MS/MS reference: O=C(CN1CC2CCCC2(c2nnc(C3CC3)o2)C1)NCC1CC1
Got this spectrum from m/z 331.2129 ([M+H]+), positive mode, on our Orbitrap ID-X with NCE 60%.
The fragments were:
# above 30% of base peak
122.096
# 5-30%
94.065, 95.085, 165.102, 189.102, 232.144
